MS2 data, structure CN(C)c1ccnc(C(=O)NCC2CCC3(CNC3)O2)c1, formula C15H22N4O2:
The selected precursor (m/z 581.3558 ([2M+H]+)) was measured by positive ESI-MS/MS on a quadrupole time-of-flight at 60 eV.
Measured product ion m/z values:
[72.045 27; 91.057 31; 121.075 100; 139.087 36; 205.109 76; 256.144 19; 262.156 74]
Collision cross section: 234.7
